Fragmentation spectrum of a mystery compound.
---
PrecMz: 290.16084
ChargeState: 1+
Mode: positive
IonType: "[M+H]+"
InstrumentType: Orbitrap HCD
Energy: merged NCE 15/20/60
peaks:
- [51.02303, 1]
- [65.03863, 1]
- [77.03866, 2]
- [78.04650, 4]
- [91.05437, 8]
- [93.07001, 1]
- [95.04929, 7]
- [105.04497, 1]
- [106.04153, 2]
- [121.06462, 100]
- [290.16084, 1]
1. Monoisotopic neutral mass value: 289.1539
2. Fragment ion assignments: 121.06462 C8H9O+; 95.04929 C6H7O+; 91.05437 C7H7+; 78.04650 C6H6+
3. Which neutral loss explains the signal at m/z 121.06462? C6H11N5O
4. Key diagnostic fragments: 121.06462 = methoxybenzyl; 91.05437 = benzyl/tropylium
5. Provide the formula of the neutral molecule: C14H19N5O2
6. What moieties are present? methoxy, aniline nitrogen, benzene ring
7. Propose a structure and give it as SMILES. COc1ccc(Cn2nnnc2N2CCCOCC2)cc1
